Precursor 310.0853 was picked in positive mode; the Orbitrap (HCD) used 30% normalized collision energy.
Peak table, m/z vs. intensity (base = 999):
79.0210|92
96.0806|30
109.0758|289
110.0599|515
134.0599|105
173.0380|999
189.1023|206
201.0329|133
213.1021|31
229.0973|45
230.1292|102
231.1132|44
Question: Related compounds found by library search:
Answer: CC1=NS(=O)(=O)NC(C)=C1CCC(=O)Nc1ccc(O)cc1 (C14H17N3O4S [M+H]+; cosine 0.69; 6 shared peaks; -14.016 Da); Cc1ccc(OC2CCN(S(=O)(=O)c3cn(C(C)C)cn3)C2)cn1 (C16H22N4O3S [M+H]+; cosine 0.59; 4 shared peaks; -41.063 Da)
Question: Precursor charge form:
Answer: [M+H]+
Question: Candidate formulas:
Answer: C11H17FNO6P (+0.9 ppm), C13H15N3O4S (-1.0 ppm), C7H18Cl2FN5O3 (+3.1 ppm), C21H11NO2 (-3.1 ppm); 29 CHNOPSFCl formulas within 5 ppm
Question: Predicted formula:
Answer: C13H15N3O4S
Question: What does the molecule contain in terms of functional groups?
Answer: amide, phenol, sulfonamide, benzene ring
Question: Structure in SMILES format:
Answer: C(C(=O)Nc1cccc(O)c1)C1=C(C)NS(=O)(=O)N=C1C
